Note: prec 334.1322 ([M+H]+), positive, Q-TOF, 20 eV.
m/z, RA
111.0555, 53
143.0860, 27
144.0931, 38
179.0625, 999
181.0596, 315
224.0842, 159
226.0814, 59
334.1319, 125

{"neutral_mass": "333.1244", "candidate_formulas": "C17H20ClN3O2 (+1.6 ppm), C15H25ClNO3P (-3.4 ppm), C10H19N7O4S (+9.0 ppm); 58 CHNOPSFCl formulas within 10 ppm", "formula": "C17H20ClN3O2", "rdbe": "9", "smiles": "Cc1noc(CCNC(=O)C2(c3cccc(Cl)c3)CC(C)C2)n1"}
